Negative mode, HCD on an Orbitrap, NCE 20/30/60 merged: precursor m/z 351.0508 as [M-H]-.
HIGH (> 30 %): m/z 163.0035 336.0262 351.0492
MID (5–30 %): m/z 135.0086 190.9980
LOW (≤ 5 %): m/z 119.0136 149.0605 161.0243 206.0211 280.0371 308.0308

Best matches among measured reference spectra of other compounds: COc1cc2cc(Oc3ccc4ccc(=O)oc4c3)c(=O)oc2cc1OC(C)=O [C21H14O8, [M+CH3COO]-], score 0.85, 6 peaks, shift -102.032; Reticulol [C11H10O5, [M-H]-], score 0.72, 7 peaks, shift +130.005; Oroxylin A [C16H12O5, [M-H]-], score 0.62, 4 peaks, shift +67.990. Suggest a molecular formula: C19H12O7. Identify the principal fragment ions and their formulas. 336.0262 C18H8O7-; 206.0211 C10H6O5-; 190.9980 C9H3O5-; 163.0035 C8H3O4-. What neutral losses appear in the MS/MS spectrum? CH3 (a methyl radical) to 336.0262. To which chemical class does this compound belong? Hydroxycoumarins. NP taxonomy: Shikimates and Phenylpropanoids; Coumarins. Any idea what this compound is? Daphnoretin. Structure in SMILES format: c1(=O)ccc2ccc(Oc3cc4cc(OC)c(O)cc4oc3=O)cc2o1. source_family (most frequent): Thymelaeaceae.
